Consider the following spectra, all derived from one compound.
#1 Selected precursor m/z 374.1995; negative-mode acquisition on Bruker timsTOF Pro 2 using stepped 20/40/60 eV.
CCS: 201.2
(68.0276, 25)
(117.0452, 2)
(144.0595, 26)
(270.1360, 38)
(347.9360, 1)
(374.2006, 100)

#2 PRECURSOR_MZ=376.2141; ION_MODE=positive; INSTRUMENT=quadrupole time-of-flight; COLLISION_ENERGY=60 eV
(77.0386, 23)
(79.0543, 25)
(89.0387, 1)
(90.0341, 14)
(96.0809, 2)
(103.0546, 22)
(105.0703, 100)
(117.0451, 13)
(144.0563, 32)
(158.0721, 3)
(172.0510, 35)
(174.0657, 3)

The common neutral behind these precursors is 375.2068 from 374.1995 as [M-H]-, 375.2068 from 376.2141 as [M+H]+.
{"formula": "C22H25N5O", "fragments": "from the [M+H]+ precursor, 172.0510 C9H6N3O+, 144.0563 C8H6N3+, 105.0703 C8H9+, 79.0543 C6H7+, 77.0386 C6H5+", "smiles": "O=C(NCC1CCN(CCc2ccccc2)C1)c1cccc(-n2cncn2)c1"}
